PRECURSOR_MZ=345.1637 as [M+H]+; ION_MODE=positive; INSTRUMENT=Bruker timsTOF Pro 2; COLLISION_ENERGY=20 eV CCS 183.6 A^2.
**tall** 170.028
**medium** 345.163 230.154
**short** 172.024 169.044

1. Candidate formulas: C13H30Cl2N4S (-1.2 ppm), C19H24N2O2S (+1.7 ppm), C9H25FN8OS2 (-3.6 ppm), C15H30ClFO3S (-7.0 ppm); 63 CHNOPSFCl formulas within 10 ppm
2. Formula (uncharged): C19H24N2O2S
3. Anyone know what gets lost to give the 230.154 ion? C4H5NOS
4. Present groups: amide; benzene ring; thiazole
5. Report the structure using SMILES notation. Cc1csc(=O)n1CCC(=O)NCC1(c2ccccc2)CCCC1
